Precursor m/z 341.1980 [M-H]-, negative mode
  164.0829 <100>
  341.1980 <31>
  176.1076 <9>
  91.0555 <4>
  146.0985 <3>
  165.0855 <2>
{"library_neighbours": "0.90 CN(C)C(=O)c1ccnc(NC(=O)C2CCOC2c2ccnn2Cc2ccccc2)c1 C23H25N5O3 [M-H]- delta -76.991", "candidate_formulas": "C19H26N4O2 (-0.9 ppm), C11H30N6O4S (+1.0 ppm), C18H30O6 (+3.0 ppm), C17H25F3N4 (+6.3 ppm), C15H32ClFN2O3 (-9.6 ppm); 32 CHNOPSFCl formulas within 10 ppm", "formula": "C19H26N4O2", "smiles": "Cc1[nH]ncc1CCCNC(=O)N1CCOC(Cc2ccccc2)C1", "instrument": "Bruker timsTOF Pro 2", "collision_energy": "20 eV", "ccs": "182.8"}
